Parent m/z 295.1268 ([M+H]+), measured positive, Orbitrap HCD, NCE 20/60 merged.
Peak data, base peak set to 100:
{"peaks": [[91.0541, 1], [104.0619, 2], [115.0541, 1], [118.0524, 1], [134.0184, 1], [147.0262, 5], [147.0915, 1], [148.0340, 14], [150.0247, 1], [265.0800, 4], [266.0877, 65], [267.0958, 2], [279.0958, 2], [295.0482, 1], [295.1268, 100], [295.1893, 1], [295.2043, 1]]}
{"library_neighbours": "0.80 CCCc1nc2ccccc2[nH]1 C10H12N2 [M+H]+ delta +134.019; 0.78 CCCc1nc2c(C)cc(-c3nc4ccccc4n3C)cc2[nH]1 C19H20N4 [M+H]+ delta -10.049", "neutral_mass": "294.1191", "candidate_formulas": "C14H21ClF2O2 (-1.0 ppm), C18H18N2S (+1.5 ppm), C17H20ClFO (+2.9 ppm); 17 CHNOPSFCl formulas within 5 ppm", "formula": "C18H18N2S", "smiles": "CCCc1cc(-c2nc(-c3ccc(C)cc3)cs2)ccn1", "name": "Fatostatin"}
